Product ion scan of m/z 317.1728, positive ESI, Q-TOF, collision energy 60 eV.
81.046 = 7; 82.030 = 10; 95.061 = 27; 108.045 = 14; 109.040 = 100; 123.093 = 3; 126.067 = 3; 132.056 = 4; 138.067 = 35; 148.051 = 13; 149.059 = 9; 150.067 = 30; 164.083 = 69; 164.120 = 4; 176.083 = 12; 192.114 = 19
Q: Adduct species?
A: [M+H]+
Q: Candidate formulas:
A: C20H25FS (-1.8 ppm), C15H20N6O2 (+2.4 ppm), C11H25FN2O7 (+3.0 ppm), C16H25FO5 (-9.7 ppm); 33 CHNOPSFCl formulas within 10 ppm
Q: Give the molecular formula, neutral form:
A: C15H20N6O2
Q: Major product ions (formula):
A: 164.083 C8H10N3O+; 138.067 C6H8N3O+; 109.040 C5H5N2O+
Q: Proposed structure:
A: COc1ccnc(NC2CCCN(c3nccn(C)c3=O)C2)n1
Q: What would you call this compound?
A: 3-{3-[(4-methoxypyrimidin-2-yl)amino]piperidin-1-yl}-1-methyl-1,2-dihydropyrazin-2-one
